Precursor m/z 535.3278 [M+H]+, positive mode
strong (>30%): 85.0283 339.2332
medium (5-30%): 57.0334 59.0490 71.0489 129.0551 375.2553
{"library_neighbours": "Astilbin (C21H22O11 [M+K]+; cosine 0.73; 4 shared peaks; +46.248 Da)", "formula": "C30H46O8", "class": "Steroids and steroid derivatives / Steroid lactones", "np_class": "Terpenoids > Steroids > Cardenolides", "smiles": "COC1C(O)C(C)OC(OC2CCC3(C)C(CCC4C3CCC3(C)C(C5=CC(=O)OC5)CCC43O)C2)C1O", "name": "Neriifolin", "reported_from": "Nerium oleander, Thevetia peruviana, Cerbera manghas and others", "instrument": "Orbitrap ID-X", "collision_energy": "stepped or merged NCE 15/20/60"}
